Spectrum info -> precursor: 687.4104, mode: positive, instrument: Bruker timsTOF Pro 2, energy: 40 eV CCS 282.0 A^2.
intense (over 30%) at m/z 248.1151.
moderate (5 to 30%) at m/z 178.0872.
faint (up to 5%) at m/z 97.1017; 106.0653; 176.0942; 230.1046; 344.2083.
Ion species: [2M+H]+
What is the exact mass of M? 343.2008
What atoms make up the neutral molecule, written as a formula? C18H25N5O2
Equivalents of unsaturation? 9
SMILES: n1n[nH]c(Cc2ccc(NC(=O)C(C)OC3CCCCCC3)cc2)n1
